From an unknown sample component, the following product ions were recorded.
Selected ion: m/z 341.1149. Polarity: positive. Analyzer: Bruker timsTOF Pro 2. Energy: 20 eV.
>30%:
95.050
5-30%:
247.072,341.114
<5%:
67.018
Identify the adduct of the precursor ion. [M+H]+
What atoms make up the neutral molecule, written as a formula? C13H19F3N2O3S
Resolved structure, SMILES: CN(C)S(=O)(=O)C1CN(C(=O)C=C2CCC2)CC1C(F)(F)F
